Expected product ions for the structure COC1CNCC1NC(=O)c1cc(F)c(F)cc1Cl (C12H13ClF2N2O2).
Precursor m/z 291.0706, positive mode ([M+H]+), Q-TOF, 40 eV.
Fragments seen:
# mz abundance
68.0498 1000
146.9809 110
174.9763 968
192.0023 53
Collision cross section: 161.7
